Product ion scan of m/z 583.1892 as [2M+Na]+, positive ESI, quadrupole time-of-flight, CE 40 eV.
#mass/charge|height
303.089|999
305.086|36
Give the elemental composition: C12H16N4O2S
